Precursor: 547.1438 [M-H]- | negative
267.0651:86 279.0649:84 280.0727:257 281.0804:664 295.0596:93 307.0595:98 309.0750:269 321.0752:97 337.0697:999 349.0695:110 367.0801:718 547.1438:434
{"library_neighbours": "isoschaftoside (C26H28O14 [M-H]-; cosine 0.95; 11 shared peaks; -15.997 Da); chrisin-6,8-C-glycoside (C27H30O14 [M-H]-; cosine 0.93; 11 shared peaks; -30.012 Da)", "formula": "C26H28O13", "fragments": "367.0801 C20H15O7-; 337.0697 C19H13O6-; 309.0750 C18H13O5-; 281.0804 C17H13O4-; 280.0727 C17H12O4-", "class": "Flavonoids / Flavonoid glycosides", "np_class": "Shikimates and Phenylpropanoids / Flavonoids", "smiles": "O=c1cc(-c2ccccc2)oc2c(C3OCC(O)C(O)C3O)c(O)c(C3OC(CO)C(O)C(O)C3O)c(O)c12", "name": "Chrysin 6-C-glucoside 8-C-arabinoside", "main_genus": "Scutellaria", "instrument": "Orbitrap ID-X", "collision_energy": "merged NCE 20/45/60"}
